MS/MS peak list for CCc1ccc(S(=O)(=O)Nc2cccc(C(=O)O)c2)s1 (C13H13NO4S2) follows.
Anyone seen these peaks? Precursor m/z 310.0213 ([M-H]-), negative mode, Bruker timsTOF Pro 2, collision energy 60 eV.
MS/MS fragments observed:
<moz>77.9672 90.0355 91.0435 92.0510 110.0074 110.0212 111.0283 111.9985 125.0318 155.0049 160.0251</moz>
<h>13 10 81 18 23 8 100 3 3 4 2</h>
<assignment>"NO2S-" "C6H4N-" "C6H5N-" "C6H6N-" "C5H4NS-" "C6H6S-" "C6H7S-" "" "" "C6H5NO2S-" ""</assignment>
CCS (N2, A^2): 168.4
